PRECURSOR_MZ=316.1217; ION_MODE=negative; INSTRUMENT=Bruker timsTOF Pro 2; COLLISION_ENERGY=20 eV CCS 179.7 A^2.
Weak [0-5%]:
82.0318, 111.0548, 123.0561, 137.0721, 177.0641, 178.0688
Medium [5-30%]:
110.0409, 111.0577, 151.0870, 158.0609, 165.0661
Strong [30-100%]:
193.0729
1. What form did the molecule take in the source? [M-H]-
2. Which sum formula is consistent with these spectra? C15H16FN5O2
3. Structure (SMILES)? Cc1c(NC(=O)C2CC(=O)N(c3ccccc3F)C2)nnn1C
4. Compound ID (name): N-(1,5-dimethyl-1H-1,2,3-triazol-4-yl)-1-(2-fluorophenyl)-5-oxopyrrolidine-3-carboxamide
